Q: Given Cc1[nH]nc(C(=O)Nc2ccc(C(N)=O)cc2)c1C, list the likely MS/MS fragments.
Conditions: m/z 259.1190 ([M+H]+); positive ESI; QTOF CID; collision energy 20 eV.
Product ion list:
120.0450 19
123.0559 100
242.0932 18
259.1193 6
CCS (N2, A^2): 164.5
